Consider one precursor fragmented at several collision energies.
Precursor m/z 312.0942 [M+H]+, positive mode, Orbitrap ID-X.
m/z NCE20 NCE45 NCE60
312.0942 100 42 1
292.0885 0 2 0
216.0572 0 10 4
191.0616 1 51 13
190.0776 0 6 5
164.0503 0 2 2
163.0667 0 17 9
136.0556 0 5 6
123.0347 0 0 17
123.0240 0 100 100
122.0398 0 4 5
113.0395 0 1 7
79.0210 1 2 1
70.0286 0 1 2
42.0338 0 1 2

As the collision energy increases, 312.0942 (C17H12F2N3O+) gives way to 123.0240 (C7H4FO+) as the dominant ion.
Formula: C17H11F2N3O
Smiles: O=C(Nc1cnc(-c2ccc(F)cc2)nc1)c1ccc(F)cc1
